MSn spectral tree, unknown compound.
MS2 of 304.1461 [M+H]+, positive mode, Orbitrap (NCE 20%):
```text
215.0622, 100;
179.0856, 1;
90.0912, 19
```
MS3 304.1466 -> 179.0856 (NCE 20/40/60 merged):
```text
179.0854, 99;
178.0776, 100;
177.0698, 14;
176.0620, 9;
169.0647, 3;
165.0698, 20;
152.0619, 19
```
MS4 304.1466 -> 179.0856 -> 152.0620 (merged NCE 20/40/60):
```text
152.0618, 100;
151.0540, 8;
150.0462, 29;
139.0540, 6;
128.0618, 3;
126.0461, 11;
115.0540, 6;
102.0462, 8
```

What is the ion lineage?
C18H23ClNO+ -(C4H12ClNO)-> C14H11+ -(C2H3)-> C12H8+
Molecular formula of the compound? C18H22ClNO. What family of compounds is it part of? Diphenylmethanes. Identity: Chlorphenoxamine. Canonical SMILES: CN(C)CCOC(C)(c1ccccc1)c1ccc(Cl)cc1.
